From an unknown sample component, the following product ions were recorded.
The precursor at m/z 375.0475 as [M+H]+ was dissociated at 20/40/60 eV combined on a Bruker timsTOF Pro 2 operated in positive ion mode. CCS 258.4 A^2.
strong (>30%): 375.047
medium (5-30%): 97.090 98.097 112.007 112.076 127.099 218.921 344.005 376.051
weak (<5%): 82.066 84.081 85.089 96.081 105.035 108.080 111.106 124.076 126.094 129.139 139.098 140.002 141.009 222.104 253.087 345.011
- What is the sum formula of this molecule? C15H20BrClN2O2
- Can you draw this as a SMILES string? CNCC1CCCN(C(=O)COc2ccc(Br)cc2Cl)C1
- Which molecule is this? 2-(4-bromo-2-chlorophenoxy)-1-{3-[(methylamino)methyl]piperidin-1-yl}ethan-1-one
